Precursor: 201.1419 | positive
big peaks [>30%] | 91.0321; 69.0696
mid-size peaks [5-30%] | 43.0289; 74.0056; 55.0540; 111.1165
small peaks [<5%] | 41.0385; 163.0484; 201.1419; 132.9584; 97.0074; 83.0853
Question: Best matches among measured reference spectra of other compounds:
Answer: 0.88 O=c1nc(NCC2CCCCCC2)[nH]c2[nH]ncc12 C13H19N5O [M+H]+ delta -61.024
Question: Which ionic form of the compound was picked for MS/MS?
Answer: [M+H]+
Question: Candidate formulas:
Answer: C10H20N2S (-0.5 ppm)
Question: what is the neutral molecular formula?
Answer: C10H20N2S
Question: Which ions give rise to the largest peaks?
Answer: 91.0321 C2H7N2S+, 69.0696 C5H9+, 43.0289 CH3N2+
Question: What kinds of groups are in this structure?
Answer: thioether
Question: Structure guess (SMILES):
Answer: CSC1=NC(C)(C)CCC(C)(C)N1
Question: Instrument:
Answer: Orbitrap ID-X
Question: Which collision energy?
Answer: 45% (normalized)
